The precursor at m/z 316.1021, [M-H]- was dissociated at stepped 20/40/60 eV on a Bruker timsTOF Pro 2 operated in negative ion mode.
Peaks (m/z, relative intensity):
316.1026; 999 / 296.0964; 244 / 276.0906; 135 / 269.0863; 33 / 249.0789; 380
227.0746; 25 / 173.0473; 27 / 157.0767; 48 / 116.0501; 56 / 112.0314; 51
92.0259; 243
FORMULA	C15H13F2N5O
GROUPS	amide; benzene ring; pyrazole
SMILES	Cc1nn(-c2ccccc2)cc1C(=O)Nc1cnn(C(F)F)c1
